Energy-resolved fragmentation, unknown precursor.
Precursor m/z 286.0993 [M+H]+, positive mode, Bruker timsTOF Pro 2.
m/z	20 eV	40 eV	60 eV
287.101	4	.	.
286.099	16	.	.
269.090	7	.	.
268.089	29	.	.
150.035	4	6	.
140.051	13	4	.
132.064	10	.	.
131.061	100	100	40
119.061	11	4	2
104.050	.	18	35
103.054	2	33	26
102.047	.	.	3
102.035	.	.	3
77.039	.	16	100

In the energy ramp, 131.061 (C8H7N2+) starts as the base peak and 77.039 (C6H5+) ends as it.
{"fragments": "268.089 C15H11FN3O+, 140.051 C7H7FNO+, 131.061 C8H7N2+, 119.061 C7H7N2+, 77.039 C6H5+", "formula": "C15H12FN3O2", "smiles": "O=C(Cn1ncc2ccccc21)Nc1c(O)cccc1F"}
